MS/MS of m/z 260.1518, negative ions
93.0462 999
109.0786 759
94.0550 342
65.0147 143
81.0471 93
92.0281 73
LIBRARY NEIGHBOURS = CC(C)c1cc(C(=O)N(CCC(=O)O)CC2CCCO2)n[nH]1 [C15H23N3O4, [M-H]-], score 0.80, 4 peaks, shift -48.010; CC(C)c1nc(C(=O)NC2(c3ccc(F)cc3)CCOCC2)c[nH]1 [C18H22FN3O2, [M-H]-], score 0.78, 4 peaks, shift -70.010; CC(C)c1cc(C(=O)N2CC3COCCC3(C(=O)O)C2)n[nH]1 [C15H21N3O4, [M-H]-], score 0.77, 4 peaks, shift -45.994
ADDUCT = [M-H]-
CANDIDATE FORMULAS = C13H19N5O (+0.4 ppm), C13H27NS2 (+2.2 ppm), C10H20FN5O2 (-3.9 ppm), C8H19F4N5 (+5.4 ppm), C11H24N3O2P (-5.9 ppm); 7 CHNOPSFCl formulas within 10 ppm
FORMULA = C13H19N5O
NAME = 5-(propan-2-yl)-N-(1,3,4-trimethyl-1H-pyrazol-5-yl)-1H-pyrazole-3-carboxamide
SMILES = Cc1nn(C)c(NC(=O)c2cc(C(C)C)[nH]n2)c1C
INSTRUMENT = Bruker timsTOF Pro 2
COLLISION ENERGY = 60 eV
CCS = 170.2
